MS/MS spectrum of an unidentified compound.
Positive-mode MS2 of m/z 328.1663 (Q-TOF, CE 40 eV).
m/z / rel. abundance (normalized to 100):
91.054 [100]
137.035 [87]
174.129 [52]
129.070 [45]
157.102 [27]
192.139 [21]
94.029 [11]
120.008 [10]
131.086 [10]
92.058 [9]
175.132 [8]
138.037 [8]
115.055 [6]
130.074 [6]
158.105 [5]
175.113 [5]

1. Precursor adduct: [M+H]+
2. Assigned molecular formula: C18H21N3O3
3. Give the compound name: 5-[2-benzyl-2-(hydroxymethyl)pyrrolidine-1-carbonyl]-1H-pyrrole-3-carboxamide
4. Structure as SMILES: NC(=O)c1c[nH]c(C(=O)N2CCCC2(CO)Cc2ccccc2)c1
